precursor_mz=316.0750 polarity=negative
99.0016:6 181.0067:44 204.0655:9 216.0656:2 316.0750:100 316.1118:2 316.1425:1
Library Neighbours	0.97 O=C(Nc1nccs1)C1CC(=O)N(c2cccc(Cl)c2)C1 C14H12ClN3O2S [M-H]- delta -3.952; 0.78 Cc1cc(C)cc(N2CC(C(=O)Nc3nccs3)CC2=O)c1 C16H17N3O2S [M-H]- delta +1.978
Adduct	[M-H]-
Neutral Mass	317.0834
Formula	C15H15N3O3S
Fragments	204.0655 C11H10NO3-; 181.0067 C7H5N2O2S-; 99.0016 C3H3N2S-
Smiles	COc1ccccc1N1CC(C(=O)Nc2nccs2)CC1=O
Instrument	Orbitrap ID-X
Collision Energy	NCE 20
